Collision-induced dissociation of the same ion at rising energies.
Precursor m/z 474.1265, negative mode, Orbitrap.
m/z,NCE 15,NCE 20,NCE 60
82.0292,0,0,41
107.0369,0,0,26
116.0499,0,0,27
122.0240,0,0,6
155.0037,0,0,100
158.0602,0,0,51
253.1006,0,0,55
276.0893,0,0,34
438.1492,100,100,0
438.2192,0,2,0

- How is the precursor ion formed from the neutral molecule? [M+Cl]-
- Interpreted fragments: 438.1492 C23H24N3O4S-; 82.0292 C4H4NO-
- Neutral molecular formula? C23H25N3O4S
- Name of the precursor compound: 5-methyl-N-{4-[(4-methylpiperidin-1-yl)sulfonyl]phenyl}-3-phenyl-1,2-oxazole-4-carboxamide
- Output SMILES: Cc1onc(-c2ccccc2)c1C(=O)Nc1ccc(S(=O)(=O)N2CCC(C)CC2)cc1
